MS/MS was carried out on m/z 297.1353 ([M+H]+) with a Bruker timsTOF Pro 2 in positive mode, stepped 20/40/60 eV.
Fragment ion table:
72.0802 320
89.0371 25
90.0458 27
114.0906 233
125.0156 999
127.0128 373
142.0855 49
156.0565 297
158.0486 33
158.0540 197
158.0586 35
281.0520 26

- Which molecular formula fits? C15H21ClN2O2
- Structure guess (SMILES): CC(=O)NC(C(=O)N(C)Cc1cccc(Cl)c1)C(C)C
